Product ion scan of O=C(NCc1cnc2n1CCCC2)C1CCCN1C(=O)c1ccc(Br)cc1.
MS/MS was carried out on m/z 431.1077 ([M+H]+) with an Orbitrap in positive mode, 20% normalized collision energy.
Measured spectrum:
|| Ion m/z || abundance (%) || annotation ||
|| 123.091 || 9 || C7H11N2+ ||
|| 135.091 || 100 || C8H11N2+ ||
|| 217.050 || 7 ||  ||
|| 431.108 || 30 || C20H24BrN4O2+ ||
